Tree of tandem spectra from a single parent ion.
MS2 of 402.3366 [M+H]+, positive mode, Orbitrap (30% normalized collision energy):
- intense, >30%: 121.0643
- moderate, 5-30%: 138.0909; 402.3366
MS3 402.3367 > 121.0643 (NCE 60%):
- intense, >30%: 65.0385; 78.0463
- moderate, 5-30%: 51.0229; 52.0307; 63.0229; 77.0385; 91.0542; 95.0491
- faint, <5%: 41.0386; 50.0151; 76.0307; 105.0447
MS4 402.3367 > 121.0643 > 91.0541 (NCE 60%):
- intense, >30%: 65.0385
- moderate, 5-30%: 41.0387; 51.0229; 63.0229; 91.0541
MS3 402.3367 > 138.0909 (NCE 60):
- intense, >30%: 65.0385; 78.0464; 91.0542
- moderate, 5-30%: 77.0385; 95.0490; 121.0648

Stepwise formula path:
C26H44NO2+ -(C18H35NO)-> C8H9O+ -(CH2O)-> C7H7+
C26H44NO2+ -(C18H32O)-> C8H12NO+
- Molecular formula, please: C26H43NO2
- What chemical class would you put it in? Phenol ethers
- Elucidated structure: CCCCCCCCC=CCCCCCCCC(=O)NCc1cccc(OC)c1
- Name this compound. (9Z)-N-[(3-Methoxyphenyl)methyl]-9-octadecenamide
- Anyone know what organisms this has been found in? Lepidium meyenii
